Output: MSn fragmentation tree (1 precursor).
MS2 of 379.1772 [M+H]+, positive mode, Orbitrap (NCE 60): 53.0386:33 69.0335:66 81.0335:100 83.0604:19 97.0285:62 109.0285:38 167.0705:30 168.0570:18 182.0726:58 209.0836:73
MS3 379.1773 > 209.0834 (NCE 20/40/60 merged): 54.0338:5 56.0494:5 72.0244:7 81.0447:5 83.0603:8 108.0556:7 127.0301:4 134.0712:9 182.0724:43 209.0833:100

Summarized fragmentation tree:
C18H24FN4O4+ -(C9H14O3)-> C9H10FN4O+
Formula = C18H23FN4O4
Smiles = Cc1nc(N2CCN(C(=O)c3ccc(COC(C)C)o3)CC2)[nH]c(=O)c1F
